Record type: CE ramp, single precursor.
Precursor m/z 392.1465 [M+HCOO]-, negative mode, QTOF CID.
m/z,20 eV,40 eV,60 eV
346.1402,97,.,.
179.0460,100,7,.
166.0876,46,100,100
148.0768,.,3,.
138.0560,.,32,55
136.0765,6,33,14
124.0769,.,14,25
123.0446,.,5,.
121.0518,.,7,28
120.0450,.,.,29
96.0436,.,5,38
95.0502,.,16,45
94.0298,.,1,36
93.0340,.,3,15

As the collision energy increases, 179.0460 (C8H7N2O3-) gives way to 166.0876 (C9H12NO2-) as the dominant ion.
Fragments	346.1402 C17H20N3O5-, 179.0460 C8H7N2O3-, 166.0876 C9H12NO2-, 138.0560 C7H8NO2-, 136.0765 C8H10NO-, 124.0769 C7H10NO-, 120.0450 C7H6NO-, 95.0502 C6H7O-
Formula	C17H21N3O5
Smiles	C(CNC(=O)c1ccco1)NC(=O)N1CCOCC1c1ccc(C)o1
